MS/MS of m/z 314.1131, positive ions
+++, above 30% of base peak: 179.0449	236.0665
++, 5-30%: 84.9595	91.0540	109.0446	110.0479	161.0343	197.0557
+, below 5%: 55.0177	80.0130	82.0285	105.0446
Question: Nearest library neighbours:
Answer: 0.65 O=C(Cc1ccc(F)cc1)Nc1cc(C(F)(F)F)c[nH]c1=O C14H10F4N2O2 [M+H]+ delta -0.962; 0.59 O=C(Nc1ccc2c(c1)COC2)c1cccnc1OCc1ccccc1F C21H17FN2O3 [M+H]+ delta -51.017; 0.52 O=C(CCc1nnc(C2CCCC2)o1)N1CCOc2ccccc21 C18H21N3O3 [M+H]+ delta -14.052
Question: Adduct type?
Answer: [M+H]+
Question: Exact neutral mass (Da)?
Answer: 313.1063
Question: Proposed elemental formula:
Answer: C16H15N3O4
Question: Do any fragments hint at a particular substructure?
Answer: 91.0540 = benzyl/tropylium
Question: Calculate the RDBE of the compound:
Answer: 11
Question: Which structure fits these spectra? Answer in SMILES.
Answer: Cn1c(=O)c2c(=O)c(Cc3ccccc3)c(O)[nH]c2n(C)c1=O
Question: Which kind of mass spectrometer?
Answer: Orbitrap ID-X
Question: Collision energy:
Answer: NCE 60%
